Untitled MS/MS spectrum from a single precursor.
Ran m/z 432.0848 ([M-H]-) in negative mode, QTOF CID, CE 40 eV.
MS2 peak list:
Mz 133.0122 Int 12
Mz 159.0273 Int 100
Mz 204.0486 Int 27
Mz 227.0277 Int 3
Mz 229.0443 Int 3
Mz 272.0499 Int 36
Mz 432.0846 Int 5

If [M-H]- is correct, the neutral compound is 432.0848 + 1.0073 = 433.0921 Da.
Of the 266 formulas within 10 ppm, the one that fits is C23H19N3O2S2 (+0.5 ppm, RDBE 16).
My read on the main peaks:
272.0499 C13H10N3O2S-, loss of C10H8S
204.0486 C11H10NOS-, loss of C12H8N2OS
159.0273 C10H7S-, loss of C13H11N3O2S
Each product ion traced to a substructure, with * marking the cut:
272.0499 *C(=O)Nc1nc(-c2ccc(CNC(C)=O)cc2)cs1
204.0486 *NC(=O)c1sccc1-c1ccccc1
159.0273 *c1sccc1-c1ccccc1
We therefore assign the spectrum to O=C(Nc1nc(-c2ccc(CNC(C)=O)cc2)cs1)c1sccc1-c1ccccc1, a compound of formula C23H19N3O2S2.
